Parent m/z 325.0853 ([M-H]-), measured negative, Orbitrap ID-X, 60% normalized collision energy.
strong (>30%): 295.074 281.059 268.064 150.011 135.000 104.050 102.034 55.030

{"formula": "C17H15ClN4O", "smiles": "OCCNc1nc(-c2ccccc2)nnc1-c1ccc(Cl)cc1"}
